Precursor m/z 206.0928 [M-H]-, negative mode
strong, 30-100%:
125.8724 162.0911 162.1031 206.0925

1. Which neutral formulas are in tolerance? C5H14ClN7 (+0.7 ppm), C10H13N3O2 (-3.4 ppm)
2. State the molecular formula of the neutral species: C10H13N3O2
3. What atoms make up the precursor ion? C10H12N3O2-
4. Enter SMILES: O=C(O)C1CCN(c2cnccn2)CC1
5. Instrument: Orbitrap ID-X
6. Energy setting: 30% (normalized)
